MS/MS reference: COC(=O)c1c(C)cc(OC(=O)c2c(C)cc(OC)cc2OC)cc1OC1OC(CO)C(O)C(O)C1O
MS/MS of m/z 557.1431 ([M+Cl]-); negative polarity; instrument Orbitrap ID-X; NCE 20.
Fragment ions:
247.0958	773
309.0972	772	C15H17O7-
359.1109	999
